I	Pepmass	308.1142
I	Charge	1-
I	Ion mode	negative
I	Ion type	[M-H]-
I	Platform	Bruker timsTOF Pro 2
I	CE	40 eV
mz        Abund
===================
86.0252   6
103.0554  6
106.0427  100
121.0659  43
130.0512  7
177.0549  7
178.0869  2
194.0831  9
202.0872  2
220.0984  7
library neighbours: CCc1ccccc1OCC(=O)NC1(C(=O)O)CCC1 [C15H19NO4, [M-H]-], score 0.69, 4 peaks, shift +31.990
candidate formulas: C15H19NO6 (+0.8 ppm), C10H20ClN5O4 (+3.5 ppm), C10H19F4NO5 (+5.0 ppm), C13H24FNO2S2 (-5.7 ppm), C15H20ClN3O2 (-9.5 ppm); 29 CHNOPSFCl formulas within 10 ppm
formula: C15H19NO6
fragments: 194.0831 C10H12NO3-; 121.0659 C8H9O-; 106.0427 C7H6O-
name: 2-[(1,4-dioxan-2-yl)formamido]-3-(3-methoxyphenyl)propanoic acid
smiles: COc1cccc(CC(NC(=O)C2COCCO2)C(=O)O)c1
